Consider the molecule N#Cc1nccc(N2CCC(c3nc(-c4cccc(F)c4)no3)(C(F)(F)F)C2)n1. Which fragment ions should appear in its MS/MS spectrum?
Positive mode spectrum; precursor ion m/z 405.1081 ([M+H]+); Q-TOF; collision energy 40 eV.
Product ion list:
    241.0702 100.0
    133.0514 70.0
    405.1079 31.0
    137.0214 26.0
    149.0518 19.5
    269.0650 13.3
    221.0641 12.2
    173.0829 7.7
CCS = 192.8
